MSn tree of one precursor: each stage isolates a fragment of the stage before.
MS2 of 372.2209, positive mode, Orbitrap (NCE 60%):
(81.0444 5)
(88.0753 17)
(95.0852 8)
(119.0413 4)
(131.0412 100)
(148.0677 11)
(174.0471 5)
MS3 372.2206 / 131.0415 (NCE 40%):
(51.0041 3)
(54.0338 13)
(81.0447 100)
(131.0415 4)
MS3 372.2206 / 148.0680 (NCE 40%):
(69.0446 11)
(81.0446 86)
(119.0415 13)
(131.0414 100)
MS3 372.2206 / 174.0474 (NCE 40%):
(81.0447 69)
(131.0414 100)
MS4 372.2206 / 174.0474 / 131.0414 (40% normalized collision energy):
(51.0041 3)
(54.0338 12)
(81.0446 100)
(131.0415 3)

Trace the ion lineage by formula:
C17H28F2N5O2+, minus C12H23N3O2 gives C5H5F2N2+
C17H28F2N5O2+, minus C12H20N2O2 gives C5H8F2N3+
C17H28F2N5O2+, minus C11H22N2O gives C6H6F2N3O+, minus CHNO gives C5H5F2N2+
Q: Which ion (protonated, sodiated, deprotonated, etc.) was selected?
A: [M+H]+
Q: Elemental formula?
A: C17H27F2N5O2
Q: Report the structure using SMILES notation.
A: O=C(NCc1nccn1C(F)F)NCC1(N2CCOCC2)CCCCC1
